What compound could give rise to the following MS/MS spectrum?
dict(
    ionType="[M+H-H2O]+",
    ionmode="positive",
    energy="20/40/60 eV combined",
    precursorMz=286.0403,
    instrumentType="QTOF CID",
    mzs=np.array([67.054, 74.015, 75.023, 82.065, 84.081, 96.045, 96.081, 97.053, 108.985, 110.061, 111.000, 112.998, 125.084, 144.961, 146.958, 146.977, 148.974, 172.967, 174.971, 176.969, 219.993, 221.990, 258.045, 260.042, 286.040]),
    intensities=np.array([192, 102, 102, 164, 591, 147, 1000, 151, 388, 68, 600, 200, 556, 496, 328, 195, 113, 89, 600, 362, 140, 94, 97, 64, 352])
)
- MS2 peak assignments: 174.971 C7H5Cl2O+; 146.977 C6H5Cl2+; 144.961 C6H3Cl2+; 125.084 C7H11NO+; 111.000 C6H4Cl+; 108.985 C6H2Cl+; 96.081 C6H10N+; 84.081 C5H10N+
- Formula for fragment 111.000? C6H4Cl+
- Elemental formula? C13H15Cl2NO3
- rdbe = 6
- Functional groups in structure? amide; alcohol; benzene ring; aryl chloride
- What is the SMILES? O=C(COc1ccc(Cl)cc1Cl)NCC1(CO)CC1
